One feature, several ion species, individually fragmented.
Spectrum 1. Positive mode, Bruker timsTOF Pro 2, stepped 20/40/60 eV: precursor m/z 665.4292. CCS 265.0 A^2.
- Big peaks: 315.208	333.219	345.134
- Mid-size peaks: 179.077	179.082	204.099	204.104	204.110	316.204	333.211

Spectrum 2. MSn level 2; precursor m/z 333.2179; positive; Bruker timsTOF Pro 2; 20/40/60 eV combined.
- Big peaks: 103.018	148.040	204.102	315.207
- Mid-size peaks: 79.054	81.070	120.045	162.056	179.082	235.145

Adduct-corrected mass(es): 332.2110 from 665.4292 as [2M+H]+; 332.2106 from 333.2179 as [M+H]+.
formula	C19H28N2O3
fragments	from the [M+H]+ precursor, 315.207 C19H27N2O2+, 204.102 C12H14NO2+, 179.082 C9H11N2O2+, 148.040 C8H6NO2+, 103.018 C7H3O+
smiles	CN(CC1(O)CCCC1)C(=O)c1ccc(C(=O)NC(C)(C)C)cc1
